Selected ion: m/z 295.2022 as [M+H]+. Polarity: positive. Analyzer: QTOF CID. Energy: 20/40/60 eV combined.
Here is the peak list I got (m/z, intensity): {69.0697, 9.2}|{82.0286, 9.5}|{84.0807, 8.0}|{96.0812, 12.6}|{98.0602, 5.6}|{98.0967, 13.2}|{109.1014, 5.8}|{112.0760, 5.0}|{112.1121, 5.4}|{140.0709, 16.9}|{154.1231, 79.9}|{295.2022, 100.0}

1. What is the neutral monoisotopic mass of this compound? 294.1943
2. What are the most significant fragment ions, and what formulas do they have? 154.1231 C9H16NO+, 140.0709 C7H10NO2+, 98.0967 C6H12N+, 96.0812 C6H10N+, 82.0286 C4H4NO+
3. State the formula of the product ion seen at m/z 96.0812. C6H10N+
4. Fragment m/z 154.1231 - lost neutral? C7H11NO2
5. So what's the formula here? C16H26N2O3
6. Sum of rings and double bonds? 5
7. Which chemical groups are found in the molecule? amide; morpholine
8. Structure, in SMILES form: CC1(C)CCCCN(C(=O)C(=O)N2CC3CCC(C2)O3)C1
